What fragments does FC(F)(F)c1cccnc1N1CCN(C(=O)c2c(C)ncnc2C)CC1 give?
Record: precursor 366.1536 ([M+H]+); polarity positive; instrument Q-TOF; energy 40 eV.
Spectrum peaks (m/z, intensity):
strong (>30%): 135.056 [C7H7N2O+]
medium (5-30%): 80.050 107.061 108.045 189.064 [C8H8F3N2+] 232.106 [C10H13F3N3+]
weak (<5%): 137.071 [C7H9N2O+] 169.058
